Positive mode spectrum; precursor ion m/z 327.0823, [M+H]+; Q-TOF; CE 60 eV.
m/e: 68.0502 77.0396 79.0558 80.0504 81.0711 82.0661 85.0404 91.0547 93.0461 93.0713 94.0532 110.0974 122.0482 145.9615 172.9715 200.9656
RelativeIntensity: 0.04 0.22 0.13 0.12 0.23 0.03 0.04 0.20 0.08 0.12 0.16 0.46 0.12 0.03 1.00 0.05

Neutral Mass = 326.0742
Formula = C13H19BrN4O
Rdbe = 6
Name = 1-{8-amino-6-azaspiro[3.4]octan-6-yl}-2-(4-bromo-1-methyl-1H-pyrazol-5-yl)ethan-1-one
Smiles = Cn1ncc(Br)c1CC(=O)N1CC(N)C2(CCC2)C1
